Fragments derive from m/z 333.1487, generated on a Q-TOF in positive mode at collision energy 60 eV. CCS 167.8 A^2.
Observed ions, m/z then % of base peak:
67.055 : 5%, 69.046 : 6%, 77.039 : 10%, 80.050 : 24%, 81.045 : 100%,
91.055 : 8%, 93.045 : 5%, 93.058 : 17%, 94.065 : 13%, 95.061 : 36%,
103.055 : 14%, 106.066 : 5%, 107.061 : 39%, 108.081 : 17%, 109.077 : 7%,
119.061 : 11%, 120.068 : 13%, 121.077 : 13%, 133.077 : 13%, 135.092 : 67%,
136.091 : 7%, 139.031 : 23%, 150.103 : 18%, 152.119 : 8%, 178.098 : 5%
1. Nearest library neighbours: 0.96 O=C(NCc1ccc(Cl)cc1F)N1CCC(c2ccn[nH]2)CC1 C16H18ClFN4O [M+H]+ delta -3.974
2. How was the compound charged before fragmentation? [M+H]+
3. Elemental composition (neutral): C17H21ClN4O
4. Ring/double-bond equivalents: 9
5. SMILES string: Cc1ccc(Cl)cc1CNC(=O)N1CCC(c2ccn[nH]2)CC1
